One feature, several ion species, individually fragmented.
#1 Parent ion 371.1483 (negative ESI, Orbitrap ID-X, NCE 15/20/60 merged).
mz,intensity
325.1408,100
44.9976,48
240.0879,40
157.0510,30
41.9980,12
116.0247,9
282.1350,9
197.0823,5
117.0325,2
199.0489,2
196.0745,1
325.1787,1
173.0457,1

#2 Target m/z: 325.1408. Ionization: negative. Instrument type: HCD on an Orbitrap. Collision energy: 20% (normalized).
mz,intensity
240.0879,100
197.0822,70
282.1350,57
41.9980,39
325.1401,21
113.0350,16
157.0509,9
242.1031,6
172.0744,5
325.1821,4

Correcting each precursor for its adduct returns 326.1501 from 371.1483 as [M+HCOO]-, 326.1481 from 325.1408 as [M-H]-.
Give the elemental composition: C16H18N6O2. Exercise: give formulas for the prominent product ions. from the [M+HCOO]- precursor, 325.1408 C16H17N6O2-; 240.0879 C12H10N5O-; 116.0247 C6H2N3-; 41.9980 CNO-. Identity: 2-[7-(3-CYCLOPROPYL-1,2,4-OXADIAZOL-5-YL)-[1,2,4]TRIAZOLO[4,3-A]PYRIDIN-3-YL]-N-(PROPAN-2-YL)ACETAMIDE. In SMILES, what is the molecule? CC(C)NC(=O)Cc1nnc2cc(-c3nc(C4CC4)no3)ccn12.
